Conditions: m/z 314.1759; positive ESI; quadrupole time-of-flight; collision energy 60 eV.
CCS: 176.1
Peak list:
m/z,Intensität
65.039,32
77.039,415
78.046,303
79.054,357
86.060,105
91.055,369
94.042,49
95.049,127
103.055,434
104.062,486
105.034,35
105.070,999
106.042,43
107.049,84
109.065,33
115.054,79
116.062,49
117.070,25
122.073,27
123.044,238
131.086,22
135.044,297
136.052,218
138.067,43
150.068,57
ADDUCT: [M+H]+
FORMULA: C19H23NO3
NAME: 2-(2-methoxy-4-methylphenoxy)-N-(2-phenylethyl)propanamide
SMILES: COc1cc(C)ccc1OC(C)C(=O)NCCc1ccccc1
